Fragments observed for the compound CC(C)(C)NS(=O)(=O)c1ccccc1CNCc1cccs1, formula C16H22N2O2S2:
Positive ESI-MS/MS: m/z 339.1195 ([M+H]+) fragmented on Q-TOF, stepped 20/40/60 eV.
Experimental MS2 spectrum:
97.012 100 C5H5S+
171.004 10
283.058 7 C12H15N2O2S2+
339.116 16
